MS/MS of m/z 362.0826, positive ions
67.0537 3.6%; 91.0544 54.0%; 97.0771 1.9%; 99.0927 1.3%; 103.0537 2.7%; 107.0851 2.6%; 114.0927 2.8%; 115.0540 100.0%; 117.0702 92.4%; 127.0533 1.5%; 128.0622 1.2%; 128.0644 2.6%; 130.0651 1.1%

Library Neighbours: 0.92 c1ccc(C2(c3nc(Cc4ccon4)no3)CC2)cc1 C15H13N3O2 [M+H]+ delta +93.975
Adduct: [M+Na]+
Candidate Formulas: C19H17NO3S (+1.4 ppm), C19H15ClFN3 (-1.4 ppm), C7H17F4N7S2 (+3.2 ppm); 76 CHNOPSFCl formulas within 10 ppm
Formula: C19H17NO3S
Fragments: 117.0702 C9H9+, 115.0540 C9H7+, 91.0544 C7H7+
Rdbe: 12
Smiles: O=S(=O)(CC=Cc1ccccc1)Cc1coc(-c2ccccc2)n1
Instrument: Bruker timsTOF Pro 2
Collision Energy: 60 eV
Ccs: 186.5
